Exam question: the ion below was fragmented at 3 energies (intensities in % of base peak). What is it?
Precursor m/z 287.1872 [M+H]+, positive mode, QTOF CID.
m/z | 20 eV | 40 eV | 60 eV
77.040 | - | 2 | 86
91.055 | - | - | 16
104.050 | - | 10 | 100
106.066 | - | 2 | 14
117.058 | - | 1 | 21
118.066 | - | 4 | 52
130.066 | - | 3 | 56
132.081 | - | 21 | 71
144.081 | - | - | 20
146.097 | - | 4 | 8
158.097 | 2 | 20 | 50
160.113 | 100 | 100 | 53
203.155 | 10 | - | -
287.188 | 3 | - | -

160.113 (C11H14N+) dominates at low energy and 104.050 (C7H6N+) at high energy.
1. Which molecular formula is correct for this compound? C16H22N4O
2. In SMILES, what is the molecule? Cc1nnc(CN(C)C2CCCN(c3ccccc3)C2)o1
